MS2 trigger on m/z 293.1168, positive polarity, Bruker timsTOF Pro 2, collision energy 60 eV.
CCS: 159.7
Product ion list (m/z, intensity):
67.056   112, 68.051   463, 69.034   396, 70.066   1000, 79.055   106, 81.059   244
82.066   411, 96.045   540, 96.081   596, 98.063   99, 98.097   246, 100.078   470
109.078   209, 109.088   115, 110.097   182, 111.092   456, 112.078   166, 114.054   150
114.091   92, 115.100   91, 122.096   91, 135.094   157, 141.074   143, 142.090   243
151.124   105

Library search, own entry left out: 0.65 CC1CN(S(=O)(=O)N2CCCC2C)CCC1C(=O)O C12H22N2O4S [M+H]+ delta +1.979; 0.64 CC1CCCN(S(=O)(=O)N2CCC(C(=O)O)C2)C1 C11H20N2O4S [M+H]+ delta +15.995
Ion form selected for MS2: [M+H]+
Uncharged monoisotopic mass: 292.1093
Candidate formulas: C6H19Cl2FN8 (+0.5 ppm), C7H16F4N6S (+0.7 ppm), C11H20N2O5S (+0.8 ppm), C7H11F3N10 (-8.6 ppm), C9H19F3N2O3S (+9.2 ppm); 40 CHNOPSFCl formulas within 10 ppm
Assigned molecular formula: C11H20N2O5S
For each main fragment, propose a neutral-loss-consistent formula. 96.081 C6H10N+, 96.045 C5H6NO+, 70.066 C4H8N+
Assigned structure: CC1CN(S(=O)(=O)N2CCC(C(=O)O)C2)CC(C)O1
